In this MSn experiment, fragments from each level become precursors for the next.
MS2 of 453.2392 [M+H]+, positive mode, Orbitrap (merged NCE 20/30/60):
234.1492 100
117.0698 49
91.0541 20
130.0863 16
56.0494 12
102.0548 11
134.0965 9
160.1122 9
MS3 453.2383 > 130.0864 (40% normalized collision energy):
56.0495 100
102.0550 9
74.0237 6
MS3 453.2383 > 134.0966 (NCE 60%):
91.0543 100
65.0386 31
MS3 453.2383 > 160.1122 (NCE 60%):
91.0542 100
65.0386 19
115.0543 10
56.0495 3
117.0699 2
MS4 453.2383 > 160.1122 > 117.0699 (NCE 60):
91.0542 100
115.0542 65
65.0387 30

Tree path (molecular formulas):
C26H33N2O5+ -(C20H21NO3)-> C6H12NO2+
C26H33N2O5+ -(C17H21NO5)-> C9H12N+
C26H33N2O5+ -(C15H19NO5)-> C11H14N+ -(C2H5N)-> C9H9+
formula: C26H32N2O5
class: Organic acids and derivatives > Peptidomimetics > Peptoid-peptide hybrids
smiles: CCOC(=O)C(CCc1ccccc1)NC(C)C(=O)N(CC(=O)O)C1Cc2ccccc2C1
name: Delapril
